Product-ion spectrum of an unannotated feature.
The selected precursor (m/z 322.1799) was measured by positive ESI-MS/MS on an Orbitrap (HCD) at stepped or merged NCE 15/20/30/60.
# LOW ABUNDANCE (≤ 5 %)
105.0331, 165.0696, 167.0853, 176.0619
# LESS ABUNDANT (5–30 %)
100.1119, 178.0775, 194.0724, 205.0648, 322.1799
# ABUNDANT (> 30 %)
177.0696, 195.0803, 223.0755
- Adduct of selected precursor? [M+H]+
- What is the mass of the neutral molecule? 321.1729
- What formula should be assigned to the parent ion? C21H24NO2+
- What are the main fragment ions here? 223.0755 C15H11O2+; 205.0648 C15H9O+; 195.0803 C14H11O+; 194.0724 C14H10O+; 178.0775 C14H10+; 177.0696 C14H9+; 167.0853 C13H11+; 100.1119 C6H14N+
- Label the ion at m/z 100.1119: C6H14N+
- Going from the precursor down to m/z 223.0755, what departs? C6H13N
- Any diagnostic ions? 105.0331 = benzoyl
- Anyone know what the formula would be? C21H23NO2
- What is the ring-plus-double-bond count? 11
- Structural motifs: lactam, alcohol, benzene ring
- In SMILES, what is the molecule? O=C1c2ccccc2C(O)(Cc2ccccc2)N1C1CCCCC1
